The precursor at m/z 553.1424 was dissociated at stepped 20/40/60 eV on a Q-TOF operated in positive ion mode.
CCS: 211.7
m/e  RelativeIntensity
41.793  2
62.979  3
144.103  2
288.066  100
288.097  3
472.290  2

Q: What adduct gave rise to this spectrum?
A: [2M+Na]+
Q: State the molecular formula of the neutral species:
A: C13H15NO3S
Q: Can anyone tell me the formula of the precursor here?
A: C26H30N2NaO6S2+
Q: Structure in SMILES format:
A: CC(NC(=O)C1SCCc2ccccc21)C(=O)O
Q: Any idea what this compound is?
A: (2R)-2-[(3,4-dihydro-1H-2-benzothiopyran-1-yl)formamido]propanoic acid
